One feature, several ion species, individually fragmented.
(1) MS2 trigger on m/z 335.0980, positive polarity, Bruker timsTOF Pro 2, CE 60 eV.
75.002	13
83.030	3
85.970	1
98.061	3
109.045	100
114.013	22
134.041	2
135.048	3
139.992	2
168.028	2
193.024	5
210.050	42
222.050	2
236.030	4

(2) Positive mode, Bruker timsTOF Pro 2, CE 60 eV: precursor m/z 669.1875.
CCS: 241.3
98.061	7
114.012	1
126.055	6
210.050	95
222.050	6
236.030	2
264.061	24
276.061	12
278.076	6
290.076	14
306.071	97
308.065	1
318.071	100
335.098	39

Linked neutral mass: 334.0907 from 335.0980 as [M+H]+, 334.0901 from 669.1875 as [2M+H]+
Formula	C15H15FN4O2S
Fragments	from the [2M+H]+ precursor, 318.071 C15H13FN3O2S+; 290.076 C14H13FN3OS+; 276.061 C13H11FN3OS+; 264.061 C12H11FN3OS+; 210.050 C9H9FN3S+
Smiles	O=C1CCC(C(=O)Nc2nnc(Cc3ccc(F)cc3)s2)CN1
Name	N-{5-[(4-fluorophenyl)methyl]-1,3,4-thiadiazol-2-yl}-6-oxopiperidine-3-carboxamide
